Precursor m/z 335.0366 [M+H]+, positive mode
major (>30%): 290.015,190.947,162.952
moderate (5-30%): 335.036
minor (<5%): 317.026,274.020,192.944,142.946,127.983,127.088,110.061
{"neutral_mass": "334.0287", "candidate_formulas": "C22H7ClN2 (-1.4 ppm), C13H13Cl2FN2O3 (+1.8 ppm), C15H3F5N4 (+4.6 ppm), C12H10ClF3N4S (+7.9 ppm), C10H15N4O3PS2 (-9.0 ppm); 118 CHNOPSFCl formulas within 10 ppm", "formula": "C13H13Cl2FN2O3", "fragments": "317.026 C13H12Cl2FN2O2+; 290.015 C12H11Cl2FNO2+; 190.947 C7H2Cl2FO+; 162.952 C6H2Cl2F+; 127.088 C6H11N2O+", "smiles": "NC(=O)C1(O)CCCN(C(=O)c2cc(F)c(Cl)cc2Cl)C1", "instrument": "Bruker timsTOF Pro 2", "collision_energy": "stepped 20/40/60 eV", "ccs": "167.8"}
